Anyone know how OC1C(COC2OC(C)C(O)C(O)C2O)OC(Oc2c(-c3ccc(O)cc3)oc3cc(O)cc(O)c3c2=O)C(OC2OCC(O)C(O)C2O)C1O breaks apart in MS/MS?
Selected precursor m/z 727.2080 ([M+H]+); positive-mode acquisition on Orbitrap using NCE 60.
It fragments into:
moz=57.033 | I=2
moz=69.033 | I=2
moz=71.049 | I=8
moz=85.028 | I=12
moz=97.028 | I=3
moz=287.055 | I=100
